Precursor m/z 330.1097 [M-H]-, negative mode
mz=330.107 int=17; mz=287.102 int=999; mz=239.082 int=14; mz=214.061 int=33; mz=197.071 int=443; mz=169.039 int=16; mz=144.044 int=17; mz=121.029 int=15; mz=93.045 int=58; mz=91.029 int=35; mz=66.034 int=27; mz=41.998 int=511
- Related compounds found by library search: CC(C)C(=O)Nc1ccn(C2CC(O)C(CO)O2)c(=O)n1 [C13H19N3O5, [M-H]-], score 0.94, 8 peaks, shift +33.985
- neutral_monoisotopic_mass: 331.1168
- Formulas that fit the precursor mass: C15H23FNO2PS (-0.4 ppm), C16H17N3O5 (+0.5 ppm), C10H18N7O4P (+3.6 ppm), C12H24F2NO3PS (-3.9 ppm), C17H18FN3OS (+4.6 ppm); 27 CHNOPSFCl formulas within 5 ppm
- Formula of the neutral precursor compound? C16H17N3O5
- Give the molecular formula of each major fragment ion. 41.998 CNO-
- What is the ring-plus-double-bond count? 10
- Tentative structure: C(O)C1OC(n2ccc(NC(=O)c3ccccc3)nc2=O)CC1O
- Best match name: N4-Benzoyl-2'-deoxycytidine
- Instrument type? Orbitrap ID-X
- Collision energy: NCE 30
